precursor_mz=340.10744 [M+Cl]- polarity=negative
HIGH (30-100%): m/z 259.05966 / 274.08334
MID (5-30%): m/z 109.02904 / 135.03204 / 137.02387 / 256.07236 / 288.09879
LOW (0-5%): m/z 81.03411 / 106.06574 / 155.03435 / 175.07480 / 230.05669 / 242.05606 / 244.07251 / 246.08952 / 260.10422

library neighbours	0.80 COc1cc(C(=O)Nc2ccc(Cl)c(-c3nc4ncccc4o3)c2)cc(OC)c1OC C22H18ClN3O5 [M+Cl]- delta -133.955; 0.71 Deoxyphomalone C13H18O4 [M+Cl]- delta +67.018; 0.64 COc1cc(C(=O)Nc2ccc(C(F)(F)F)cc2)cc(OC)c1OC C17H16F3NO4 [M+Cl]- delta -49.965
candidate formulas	C15H19N3O4 (+1.6 ppm), C8H16F5N7 (-2.3 ppm), C13H24NO5P (-3.8 ppm), C9H20N7O3P (+5.0 ppm); 15 CHNOPSFCl formulas within 5 ppm
formula	C15H19N3O4
precursor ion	C15H19ClN3O4-
fragments	288.09879 C14H14N3O4-, 274.08334 C13H12N3O4-, 260.10422 C13H14N3O3-, 256.07236 C13H10N3O3-, 244.07251 C12H10N3O3-
rdbe	8
groups	amide; methoxy; benzene ring; pyrazole
smiles	COc1cc(C(=O)Nc2cc(C)nn2C)cc(OC)c1OC
name	N-(1,3-dimethyl-1H-pyrazol-5-yl)-3,4,5-trimethoxybenzamide
instrument	Orbitrap ID-X
collision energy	NCE 60
